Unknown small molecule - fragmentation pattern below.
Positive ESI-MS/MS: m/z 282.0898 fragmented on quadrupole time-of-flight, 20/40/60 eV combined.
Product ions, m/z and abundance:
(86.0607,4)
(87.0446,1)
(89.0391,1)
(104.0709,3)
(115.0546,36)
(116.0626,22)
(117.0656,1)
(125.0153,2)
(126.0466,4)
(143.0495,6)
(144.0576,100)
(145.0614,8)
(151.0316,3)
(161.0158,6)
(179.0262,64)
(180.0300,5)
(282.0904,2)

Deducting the [M+H]+ adduct from the precursor gives 282.0898 - 1.0073 = 281.0825 Da.
Mass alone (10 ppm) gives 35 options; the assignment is C14H16ClNO3, error +2.3 ppm, RDBE 7.
The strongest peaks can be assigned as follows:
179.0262 C10H8ClO+, loss of C4H9NO2
161.0158 C10H6Cl+, loss of C4H11NO3
143.0495 C10H7O+, loss of C4H10ClNO2
116.0626 C9H8+, loss of C5H9ClNO3
115.0546 C9H7+, loss of C5H10ClNO3
Note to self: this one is O=C(O)CCCNC(=O)C1CC1c1ccccc1Cl, C14H16ClNO3.
